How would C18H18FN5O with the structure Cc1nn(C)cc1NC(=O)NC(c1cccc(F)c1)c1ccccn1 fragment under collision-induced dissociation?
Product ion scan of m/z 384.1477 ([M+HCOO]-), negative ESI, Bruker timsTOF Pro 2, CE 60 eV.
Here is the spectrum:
mz:75.026, i:3; mz:95.031, i:100, assignment:C6H4F-; mz:95.049, i:19; mz:100.018, i:7, assignment:C7H2N-; mz:103.030, i:65, assignment:C6H3N2-;
mz:105.045, i:3, assignment:C6H5N2-; mz:120.024, i:63, assignment:C7H3FN-; mz:199.065, i:3
CCS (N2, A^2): 197.6
